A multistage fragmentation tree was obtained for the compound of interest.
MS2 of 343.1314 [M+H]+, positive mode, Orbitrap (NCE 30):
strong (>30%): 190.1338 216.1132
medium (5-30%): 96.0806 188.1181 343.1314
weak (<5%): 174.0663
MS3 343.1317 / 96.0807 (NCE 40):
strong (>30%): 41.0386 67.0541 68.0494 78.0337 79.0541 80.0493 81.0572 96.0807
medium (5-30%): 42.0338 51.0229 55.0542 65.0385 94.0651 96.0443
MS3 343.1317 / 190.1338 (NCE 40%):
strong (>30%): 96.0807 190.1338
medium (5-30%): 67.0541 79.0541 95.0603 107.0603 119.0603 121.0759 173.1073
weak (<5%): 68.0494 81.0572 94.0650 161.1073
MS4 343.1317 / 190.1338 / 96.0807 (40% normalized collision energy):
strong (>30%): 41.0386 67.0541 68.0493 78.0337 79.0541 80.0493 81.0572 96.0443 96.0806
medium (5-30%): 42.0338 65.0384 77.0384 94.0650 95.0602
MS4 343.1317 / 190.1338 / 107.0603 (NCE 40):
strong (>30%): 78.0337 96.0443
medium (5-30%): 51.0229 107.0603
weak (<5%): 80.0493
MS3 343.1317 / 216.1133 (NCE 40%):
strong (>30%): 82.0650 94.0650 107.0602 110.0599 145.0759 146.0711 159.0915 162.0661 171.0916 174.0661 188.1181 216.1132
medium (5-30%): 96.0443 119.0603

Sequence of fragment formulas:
C18H20ClN4O+, minus C12H10ClN3O gives C6H10N+
C18H20ClN4O+, minus C7H4ClNO gives C11H16N3+, minus C5H6N2 gives C6H10N+
C18H20ClN4O+, minus C7H4ClNO gives C11H16N3+, minus C5H9N gives C6H7N2+
C18H20ClN4O+, minus C6H6ClN gives C12H14N3O+
Formula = C18H19ClN4O
Smiles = O=C(Nc1ccccc1Cl)N1CCC2CN(c3ccccn3)CC21
